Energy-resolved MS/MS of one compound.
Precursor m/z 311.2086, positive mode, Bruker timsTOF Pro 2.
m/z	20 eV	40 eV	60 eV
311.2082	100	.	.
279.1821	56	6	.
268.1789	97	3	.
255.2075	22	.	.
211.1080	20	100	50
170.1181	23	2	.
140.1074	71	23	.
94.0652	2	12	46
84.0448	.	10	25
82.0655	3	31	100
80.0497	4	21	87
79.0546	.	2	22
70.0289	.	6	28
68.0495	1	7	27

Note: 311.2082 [C15H27N4O3+] is the top peak at low CE, replaced by 82.0655 [C5H8N+] once the energy is high.
- Precursor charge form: [M+H]+
- Exercise: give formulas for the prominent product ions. 279.1821 C14H23N4O2+, 94.0652 C6H8N+, 84.0448 C4H6NO+, 82.0655 C5H8N+, 80.0497 C5H6N+, 79.0546 C6H7+, 70.0289 C3H4NO+, 68.0495 C4H6N+
- Top-ranked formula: C15H26N4O3
- Inferred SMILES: COCC1CC(OC)CN1C(=O)c1cn(CCC(C)C)nn1
